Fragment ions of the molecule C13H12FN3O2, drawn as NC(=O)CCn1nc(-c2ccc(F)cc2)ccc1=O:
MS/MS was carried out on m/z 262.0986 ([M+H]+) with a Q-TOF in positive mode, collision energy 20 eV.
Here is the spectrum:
191.0620 : 100 = C10H8FN2O+
245.0719 : 52 = C13H10FN2O2+
246.0814 : 7 = C13H11FN2O2+
Collision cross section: 156.4
